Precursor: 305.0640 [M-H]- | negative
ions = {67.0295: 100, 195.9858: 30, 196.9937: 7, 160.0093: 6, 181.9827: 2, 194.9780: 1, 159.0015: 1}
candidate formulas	C11H16ClFN4OS (-1.5 ppm), C8H14ClF3N4O3 (+2.0 ppm), C14H15ClN4S (+2.2 ppm); 34 CHNOPSFCl formulas within 5 ppm
formula	C14H15ClN4S
fragments	195.9858 C8H5ClN2S-; 160.0093 C8H4N2S-; 67.0295 C3H3N2-
rdbe	9
smiles	Cc1cc(Cl)cc2sc(NCCCn3ccnc3)nc12
instrument	Orbitrap ID-X
collision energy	NCE 60
